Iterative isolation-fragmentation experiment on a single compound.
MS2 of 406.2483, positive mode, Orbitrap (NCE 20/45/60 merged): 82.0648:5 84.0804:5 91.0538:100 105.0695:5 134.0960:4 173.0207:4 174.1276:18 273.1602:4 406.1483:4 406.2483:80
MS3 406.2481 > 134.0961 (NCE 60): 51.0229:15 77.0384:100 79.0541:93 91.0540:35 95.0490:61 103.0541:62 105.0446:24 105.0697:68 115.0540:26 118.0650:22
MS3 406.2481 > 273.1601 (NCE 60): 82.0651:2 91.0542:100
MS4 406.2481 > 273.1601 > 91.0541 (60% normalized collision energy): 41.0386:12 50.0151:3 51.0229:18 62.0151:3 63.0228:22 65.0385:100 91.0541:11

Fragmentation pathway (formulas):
C25H32N3O2+ -(C16H20N2O2)-> C9H12N+
C25H32N3O2+ -(C9H11N)-> C16H21N2O2+ -(C9H14N2O2)-> C7H7+
- Ion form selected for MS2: [M+H]+
- Predicted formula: C25H31N3O2
- Structure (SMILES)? C1C(=O)N(CCc2ccccc2)CC1C(=O)NC1CCN(Cc2ccccc2)CC1
- Identify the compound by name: N-(1-BENZYLPIPERIDIN-4-YL)-5-OXO-1-(2-PHENYLETHYL)PYRROLIDINE-3-CARBOXAMIDE
